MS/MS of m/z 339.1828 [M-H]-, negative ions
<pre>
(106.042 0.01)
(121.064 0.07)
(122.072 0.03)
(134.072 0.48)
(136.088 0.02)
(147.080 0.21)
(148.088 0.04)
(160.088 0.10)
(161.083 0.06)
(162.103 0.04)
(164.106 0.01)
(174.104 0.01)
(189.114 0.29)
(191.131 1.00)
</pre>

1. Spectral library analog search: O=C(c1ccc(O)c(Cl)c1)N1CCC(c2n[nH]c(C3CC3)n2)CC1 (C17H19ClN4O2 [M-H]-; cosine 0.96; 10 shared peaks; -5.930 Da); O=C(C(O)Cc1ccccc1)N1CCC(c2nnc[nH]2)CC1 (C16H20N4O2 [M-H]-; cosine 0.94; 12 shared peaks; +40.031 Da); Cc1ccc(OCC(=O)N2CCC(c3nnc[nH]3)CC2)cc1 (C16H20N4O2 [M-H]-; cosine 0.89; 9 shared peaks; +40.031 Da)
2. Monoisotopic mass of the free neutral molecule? 340.1899
3. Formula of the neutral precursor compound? C19H24N4O2
4. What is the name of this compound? 1-[4-(5-cyclopropyl-1H-1,2,4-triazol-3-yl)piperidin-1-yl]-2-(4-methoxyphenyl)ethan-1-one
5. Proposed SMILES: COc1ccc(CC(=O)N2CCC(c3n[nH]c(C4CC4)n3)CC2)cc1
6. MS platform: Bruker timsTOF Pro 2
7. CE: 60 eV
8. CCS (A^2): 191.8
